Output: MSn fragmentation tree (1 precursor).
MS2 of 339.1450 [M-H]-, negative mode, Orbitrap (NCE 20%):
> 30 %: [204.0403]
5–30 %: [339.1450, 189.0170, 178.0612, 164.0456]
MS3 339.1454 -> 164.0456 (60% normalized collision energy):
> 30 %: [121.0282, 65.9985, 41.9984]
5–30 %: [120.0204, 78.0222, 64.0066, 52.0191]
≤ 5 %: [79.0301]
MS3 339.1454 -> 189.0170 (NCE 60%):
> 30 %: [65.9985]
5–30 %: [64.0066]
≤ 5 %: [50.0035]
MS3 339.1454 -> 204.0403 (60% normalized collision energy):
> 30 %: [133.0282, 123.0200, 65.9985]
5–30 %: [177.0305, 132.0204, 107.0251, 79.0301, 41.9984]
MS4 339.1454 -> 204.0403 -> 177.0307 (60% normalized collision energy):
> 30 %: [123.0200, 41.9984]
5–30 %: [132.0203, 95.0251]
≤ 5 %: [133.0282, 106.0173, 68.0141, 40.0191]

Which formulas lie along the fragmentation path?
C18H19N4O3- -(C11H13NO)-> C7H6N3O2-
C18H19N4O3- -(C10H16N)-> C8H3N3O3-
C18H19N4O3- -(C9H13N)-> C9H6N3O3- -(CHN)-> C8H5N2O3-
Which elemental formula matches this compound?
C18H20N4O3
What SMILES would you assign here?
Cc1cc(C)c(NC(=O)Cn2c(C)nc3onc(C)c3c2=O)c(C)c1
Name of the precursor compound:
2-{3,6-DIMETHYL-4-OXO-4H,5H-[1,2]OXAZOLO[5,4-D]PYRIMIDIN-5-YL}-N-(2,4,6-TRIMETHYLPHENYL)ACETAMIDE
